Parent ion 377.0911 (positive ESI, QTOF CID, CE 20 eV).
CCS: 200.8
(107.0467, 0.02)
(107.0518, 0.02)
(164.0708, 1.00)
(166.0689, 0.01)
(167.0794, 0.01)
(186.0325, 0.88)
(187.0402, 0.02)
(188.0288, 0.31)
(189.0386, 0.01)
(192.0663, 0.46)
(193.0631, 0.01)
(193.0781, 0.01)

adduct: [M+H]+
candidate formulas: C18H13N6O2P (+0.2 ppm), C18H17ClN2O5 (+3.3 ppm), C14H23Cl2FO6 (-4.6 ppm), C10H22FN4O4PS2 (+9.1 ppm); 164 CHNOPSFCl formulas within 10 ppm
formula: C18H17ClN2O5
precursor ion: C18H18ClN2O5+
fragments: 192.0663 C10H10NO3+, 186.0325 C8H9ClNO2+, 164.0708 C9H10NO2+
groups: amide; benzene ring; aryl chloride
smiles: O=C(COc1ccccc1)NCC(=O)Nc1cc2c(cc1Cl)OCCO2
